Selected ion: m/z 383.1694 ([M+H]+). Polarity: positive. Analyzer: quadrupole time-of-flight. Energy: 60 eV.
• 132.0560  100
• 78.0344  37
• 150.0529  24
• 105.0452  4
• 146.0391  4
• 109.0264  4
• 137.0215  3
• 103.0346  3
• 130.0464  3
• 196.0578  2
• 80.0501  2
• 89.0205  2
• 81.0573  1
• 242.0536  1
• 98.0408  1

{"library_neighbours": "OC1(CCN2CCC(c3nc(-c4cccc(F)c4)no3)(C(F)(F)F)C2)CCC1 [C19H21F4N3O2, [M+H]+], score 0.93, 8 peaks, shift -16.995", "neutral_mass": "382.1617", "candidate_formulas": "C18H21F3N4O2 (+1.2 ppm), C14H27ClF4N2O3 (-6.6 ppm), C16H29F2N2O2PS (-8.9 ppm); 94 CHNOPSFCl formulas within 10 ppm", "formula": "C18H21F3N4O2", "precursor_ion": "C18H22F3N4O2+", "fragments": "150.0529 C6H7F3N+; 132.0560 C7H6N3+; 109.0264 C4H4F3+; 78.0344 C5H4N+", "smiles": "OC1(CCN2CCC(c3nc(-c4cccnc4)no3)(C(F)(F)F)C2)CCC1"}
